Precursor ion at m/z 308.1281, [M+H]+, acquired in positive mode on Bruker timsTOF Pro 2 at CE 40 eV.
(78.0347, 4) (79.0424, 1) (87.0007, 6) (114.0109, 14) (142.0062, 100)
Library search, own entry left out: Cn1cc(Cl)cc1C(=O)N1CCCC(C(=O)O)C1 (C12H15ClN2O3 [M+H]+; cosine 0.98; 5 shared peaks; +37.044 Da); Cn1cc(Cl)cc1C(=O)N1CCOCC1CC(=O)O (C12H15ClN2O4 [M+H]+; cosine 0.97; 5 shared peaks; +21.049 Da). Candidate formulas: C7H17F4N7S (+1.9 ppm), C14H18ClN5O (+2.7 ppm), C13H23Cl2N3O (-3.2 ppm), C14H17F4NO2 (+4.2 ppm), C11H18FN3O6 (+9.3 ppm); 37 CHNOPSFCl formulas within 10 ppm. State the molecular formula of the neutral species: C14H18ClN5O. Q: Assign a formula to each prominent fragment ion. 142.0062 C6H5ClNO+, 114.0109 C5H5ClN+, 78.0347 C5H4N+. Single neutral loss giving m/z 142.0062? C8H14N4. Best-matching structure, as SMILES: Cn1cc(N2CCN(C(=O)c3cc(Cl)cn3C)CC2)cn1.
